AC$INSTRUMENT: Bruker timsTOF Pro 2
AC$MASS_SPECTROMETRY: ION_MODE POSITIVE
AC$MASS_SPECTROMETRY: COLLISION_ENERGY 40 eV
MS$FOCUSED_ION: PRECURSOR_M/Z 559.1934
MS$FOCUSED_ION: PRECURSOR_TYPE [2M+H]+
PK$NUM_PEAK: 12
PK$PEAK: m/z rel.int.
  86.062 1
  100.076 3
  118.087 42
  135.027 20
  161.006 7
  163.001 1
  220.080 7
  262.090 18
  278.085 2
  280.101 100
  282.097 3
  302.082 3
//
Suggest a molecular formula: C14H17NO3S. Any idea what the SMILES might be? CCN(CCC(=O)O)C(=O)C1CSc2ccccc21.
